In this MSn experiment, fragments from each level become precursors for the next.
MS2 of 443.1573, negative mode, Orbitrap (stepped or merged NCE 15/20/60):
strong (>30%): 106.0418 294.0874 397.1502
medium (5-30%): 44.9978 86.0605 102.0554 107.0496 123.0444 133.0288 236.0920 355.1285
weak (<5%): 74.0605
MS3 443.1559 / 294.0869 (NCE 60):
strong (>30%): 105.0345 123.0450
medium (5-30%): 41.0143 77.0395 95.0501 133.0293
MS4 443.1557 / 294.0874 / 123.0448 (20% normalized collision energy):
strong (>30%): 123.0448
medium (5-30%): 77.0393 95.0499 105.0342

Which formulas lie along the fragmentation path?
C21H23N4O7-, minus C5H11NO4 gives C16H12N3O3-, minus C9H5N3O gives C7H7O2-
What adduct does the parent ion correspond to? [M+HCOO]-. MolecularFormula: C20H22N4O5. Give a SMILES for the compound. CN(C)C(=O)COC(=O)Cc1ccc(OC(=O)c2ccc(N=C(N)N)cc2)cc1. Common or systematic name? Camostat Mesilate.
